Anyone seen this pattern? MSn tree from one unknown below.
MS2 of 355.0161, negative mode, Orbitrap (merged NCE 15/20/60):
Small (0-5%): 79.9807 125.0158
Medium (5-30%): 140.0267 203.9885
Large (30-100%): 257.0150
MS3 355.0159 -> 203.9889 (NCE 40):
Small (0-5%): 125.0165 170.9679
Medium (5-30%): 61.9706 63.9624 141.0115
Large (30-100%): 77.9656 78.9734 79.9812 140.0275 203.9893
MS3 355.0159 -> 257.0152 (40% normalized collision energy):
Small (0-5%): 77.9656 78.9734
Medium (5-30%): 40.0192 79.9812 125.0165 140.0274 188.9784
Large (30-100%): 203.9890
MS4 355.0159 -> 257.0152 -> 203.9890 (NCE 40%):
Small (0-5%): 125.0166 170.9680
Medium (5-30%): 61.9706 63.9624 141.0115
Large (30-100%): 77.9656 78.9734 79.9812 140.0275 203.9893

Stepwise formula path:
C14H12ClN2O5S- -(C7H5NO3)-> C7H7ClNO2S-
C14H12ClN2O5S- -(C4H2O3)-> C10H10ClN2O2S- -(C3H3N)-> C7H7ClNO2S-
Name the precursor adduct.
[M-H]-
Give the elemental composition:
C14H13ClN2O5S
Q: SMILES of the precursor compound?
Cc1cc(Cl)ccc1S(=O)(=O)N1CCc2onc(C(=O)O)c2C1
